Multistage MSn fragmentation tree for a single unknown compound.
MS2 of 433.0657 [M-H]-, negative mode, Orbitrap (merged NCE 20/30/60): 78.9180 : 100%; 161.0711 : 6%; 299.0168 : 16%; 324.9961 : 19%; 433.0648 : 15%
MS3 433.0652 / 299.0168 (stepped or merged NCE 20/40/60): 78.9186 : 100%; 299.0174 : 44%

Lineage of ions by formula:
C22H18BrN4O-, minus C7H6N2O gives C15H12BrN2-
formula	C22H19BrN4O
name	3-[2-(4-BROMOPHENYL)IMIDAZO[1,2-A]PYRIDIN-3-YL]-N-[(PYRIDIN-3-YL)METHYL]PROPANAMIDE
smiles	O=C(CCc1c(-c2ccc(Br)cc2)nc2ccccn12)NCc1cccnc1
